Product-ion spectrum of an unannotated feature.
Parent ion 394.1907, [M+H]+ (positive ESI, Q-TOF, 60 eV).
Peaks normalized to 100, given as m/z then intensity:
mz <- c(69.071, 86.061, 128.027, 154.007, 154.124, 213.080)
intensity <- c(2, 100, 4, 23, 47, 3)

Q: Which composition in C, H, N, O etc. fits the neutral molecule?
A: C20H28ClN3O3
Q: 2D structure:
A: CCCNC(=O)c1ccc(NC(=O)C2COCCN2CC2CCC2)cc1Cl
